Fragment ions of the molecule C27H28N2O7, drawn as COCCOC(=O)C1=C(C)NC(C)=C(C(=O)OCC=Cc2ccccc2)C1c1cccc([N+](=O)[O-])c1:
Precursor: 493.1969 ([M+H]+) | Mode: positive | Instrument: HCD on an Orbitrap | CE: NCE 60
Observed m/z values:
strong (>30%): 115.0538 [C9H7+] 117.0695 [C9H9+]
medium (5-30%): 91.0538 [C7H7+]
weak (<5%): 226.0860 [C14H12NO2+] 271.0837 [C15H13NO4+]
